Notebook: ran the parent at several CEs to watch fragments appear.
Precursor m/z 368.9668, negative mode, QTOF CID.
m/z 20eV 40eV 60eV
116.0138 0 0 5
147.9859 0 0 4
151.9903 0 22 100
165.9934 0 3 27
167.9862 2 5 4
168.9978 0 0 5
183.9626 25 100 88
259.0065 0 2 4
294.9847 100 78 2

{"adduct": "[M-H]-", "formula": "C15H9Cl2FN2O2S", "smiles": "O=C(CSc1nc2cc(Cl)ccc2o1)Nc1ccc(F)cc1Cl"}
